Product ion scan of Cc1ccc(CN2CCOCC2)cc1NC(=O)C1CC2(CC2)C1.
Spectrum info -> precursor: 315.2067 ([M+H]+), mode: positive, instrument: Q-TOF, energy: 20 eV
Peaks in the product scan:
ProductMz: 148.076 160.077 172.077 174.092 186.091 200.144 228.139 315.207
I(rel): 5 16 4 5 4 8 72 100
annotation: [C9H10NO+] [C10H10NO+] [C11H10NO+] [C11H12NO+] [C12H12NO+] [C14H18N+] [C15H18NO+] [C19H27N2O2+]
